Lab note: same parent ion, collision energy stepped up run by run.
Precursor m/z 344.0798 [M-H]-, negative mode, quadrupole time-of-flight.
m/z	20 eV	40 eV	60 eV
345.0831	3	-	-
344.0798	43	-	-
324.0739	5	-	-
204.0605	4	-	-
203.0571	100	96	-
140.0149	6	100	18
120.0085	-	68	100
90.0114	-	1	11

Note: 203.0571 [C9H7N4O2-] is the top peak at low CE, replaced by 120.0085 [C6H2NO2-] once the energy is high.
Fragments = 203.0571 C9H7N4O2-, 140.0149 C6H3FNO2-, 120.0085 C6H2NO2-
Formula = C15H12FN5O4
Smiles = O=C(NCCc1nnc(-c2ccco2)[nH]1)c1ccc([N+](=O)[O-])cc1F
